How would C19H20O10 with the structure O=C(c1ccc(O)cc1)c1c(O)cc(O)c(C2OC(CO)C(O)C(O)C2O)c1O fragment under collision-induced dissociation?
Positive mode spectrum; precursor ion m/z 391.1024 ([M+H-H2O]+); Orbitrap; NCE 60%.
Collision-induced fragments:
121.0282 = 100 = C7H5O2+; 149.0231 = 23 = C8H5O3+; 163.0386 = 28 = C9H7O3+; 165.0183 = 51 = C8H5O4+; 177.0184 = 38 = C9H5O4+; 189.0181 = 18 = C10H5O4+; 191.0338 = 57 = C10H7O4+; 231.0294 = 20 = C12H7O5+
